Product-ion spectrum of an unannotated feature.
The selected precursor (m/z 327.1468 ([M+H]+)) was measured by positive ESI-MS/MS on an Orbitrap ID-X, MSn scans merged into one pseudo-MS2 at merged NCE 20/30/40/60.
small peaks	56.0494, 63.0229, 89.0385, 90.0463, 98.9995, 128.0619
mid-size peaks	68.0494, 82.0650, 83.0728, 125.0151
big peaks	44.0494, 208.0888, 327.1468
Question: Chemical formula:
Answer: C16H23ClN2O3
Question: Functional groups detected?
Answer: methoxy; secondary amine; carbamate; benzene ring; piperidine; aryl chloride
Question: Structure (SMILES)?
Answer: COC(=O)NCCOC(c1cccc(Cl)c1)C1CCCNC1
